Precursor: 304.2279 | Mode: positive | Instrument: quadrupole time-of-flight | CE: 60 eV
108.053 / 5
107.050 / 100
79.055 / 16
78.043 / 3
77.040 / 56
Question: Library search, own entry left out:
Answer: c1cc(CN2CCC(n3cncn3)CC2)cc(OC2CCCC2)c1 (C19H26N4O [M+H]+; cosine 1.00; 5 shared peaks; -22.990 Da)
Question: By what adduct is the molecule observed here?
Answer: [M+H]+
Question: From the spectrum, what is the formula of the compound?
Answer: C19H29NO2
Question: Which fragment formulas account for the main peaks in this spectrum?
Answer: 107.050 C7H7O+; 79.055 C6H7+; 77.040 C6H5+
Question: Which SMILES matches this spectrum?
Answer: CC1(C)CC(NCc2cccc(OC3CCCC3)c2)CCO1
